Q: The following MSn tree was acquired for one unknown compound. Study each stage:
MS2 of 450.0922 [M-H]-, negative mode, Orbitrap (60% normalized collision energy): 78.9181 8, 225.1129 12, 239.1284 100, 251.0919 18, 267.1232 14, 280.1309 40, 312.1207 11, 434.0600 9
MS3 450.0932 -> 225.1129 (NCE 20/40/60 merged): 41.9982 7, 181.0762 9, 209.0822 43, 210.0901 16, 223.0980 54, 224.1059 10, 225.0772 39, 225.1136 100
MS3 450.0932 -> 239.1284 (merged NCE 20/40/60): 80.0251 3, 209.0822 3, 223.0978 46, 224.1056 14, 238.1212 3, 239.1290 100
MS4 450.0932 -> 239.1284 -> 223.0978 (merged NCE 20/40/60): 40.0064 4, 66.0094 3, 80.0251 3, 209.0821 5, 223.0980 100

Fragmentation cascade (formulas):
C22H21BrN5O- -(C9H8BrNO)-> C13H13N4-
C22H21BrN5O- -(C8H6BrNO)-> C14H15N4- -(CH4)-> C13H11N4-
FORMULA	C22H22BrN5O
SMILES	CC(C)(C)c1ccc(-c2nc3nc(CNc4ccc(Br)cc4)cc(=O)n3[nH]2)cc1
NAME	5-{[(4-BROMOPHENYL)AMINO]METHYL}-2-(4-TERT-BUTYLPHENYL)-4H,7H-[1,2,4]TRIAZOLO[1,5-A]PYRIMIDIN-7-ONE
